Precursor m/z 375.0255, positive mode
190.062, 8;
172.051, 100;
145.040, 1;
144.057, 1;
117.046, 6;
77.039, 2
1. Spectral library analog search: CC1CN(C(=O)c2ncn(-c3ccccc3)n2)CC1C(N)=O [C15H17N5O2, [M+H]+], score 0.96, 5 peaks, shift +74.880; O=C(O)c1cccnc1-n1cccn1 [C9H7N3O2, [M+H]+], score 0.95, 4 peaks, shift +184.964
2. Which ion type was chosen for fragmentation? [M+H]+
3. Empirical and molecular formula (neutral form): C16H12BrFN4O
4. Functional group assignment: amide; benzene ring; aryl fluoride; aryl bromide
5. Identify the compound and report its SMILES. CN(C(=O)c1ncn(-c2ccccc2)n1)c1ccc(Br)cc1F
6. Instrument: Bruker timsTOF Pro 2
7. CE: 40 eV
8. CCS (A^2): 172.2
